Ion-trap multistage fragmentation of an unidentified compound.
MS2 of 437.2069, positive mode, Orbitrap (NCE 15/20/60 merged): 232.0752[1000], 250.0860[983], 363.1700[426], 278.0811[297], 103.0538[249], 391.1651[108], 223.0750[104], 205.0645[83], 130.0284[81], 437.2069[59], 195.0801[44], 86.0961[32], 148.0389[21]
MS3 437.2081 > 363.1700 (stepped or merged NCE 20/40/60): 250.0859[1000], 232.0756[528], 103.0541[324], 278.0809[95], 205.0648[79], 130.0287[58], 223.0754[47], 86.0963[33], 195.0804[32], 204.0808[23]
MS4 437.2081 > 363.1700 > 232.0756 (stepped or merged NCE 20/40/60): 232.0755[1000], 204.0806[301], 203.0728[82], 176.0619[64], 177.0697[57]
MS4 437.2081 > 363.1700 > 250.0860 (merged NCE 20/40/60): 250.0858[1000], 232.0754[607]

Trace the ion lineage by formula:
C25H29N2O5+ -(C3H6O2)-> C22H23N2O3+ -(C6H13NO2)-> C16H10NO+
C25H29N2O5+ -(C3H6O2)-> C22H23N2O3+ -(C6H11NO)-> C16H12NO2+
1. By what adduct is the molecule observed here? [M+H]+
2. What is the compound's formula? C25H28N2O5
3. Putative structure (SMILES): CCOC(=O)C(CC(C)C)NC(=O)C(Cc1ccccc1)N1C(=O)c2ccccc2C1=O
